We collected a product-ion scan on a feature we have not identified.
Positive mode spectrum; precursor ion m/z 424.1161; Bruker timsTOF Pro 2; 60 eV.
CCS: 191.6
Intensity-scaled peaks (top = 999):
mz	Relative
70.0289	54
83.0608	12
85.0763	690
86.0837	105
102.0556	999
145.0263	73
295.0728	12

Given [M+H]+, one obtains M = 424.1161 - 1.0073 = 423.1088 Da.
Of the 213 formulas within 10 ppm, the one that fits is C16H20F3N3O5S (+2.9 ppm, RDBE 7).
Main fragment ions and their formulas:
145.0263 C7H4F3+, loss of C9H17N3O5S
102.0556 C4H8NO2+, loss of C12H13F3N2O3S
86.0837 C4H10N2+, loss of C12H11F3NO5S
85.0763 C4H9N2+, loss of C12H12F3NO5S
70.0289 C3H4NO+, loss of C13H17F3N2O4S
Fragment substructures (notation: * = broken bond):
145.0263 *c1cccc(C(F)(F)F)c1
102.0556 *C(C)NC(=O)OC
86.0837 *N1CCN(*)CC1
85.0763 *N1CCN(*)CC1
Result: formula C16H20F3N3O5S, SMILES c1c(C(F)(F)F)cccc1S(=O)(=O)N1CCN(C(=O)C(C)NC(=O)OC)CC1
The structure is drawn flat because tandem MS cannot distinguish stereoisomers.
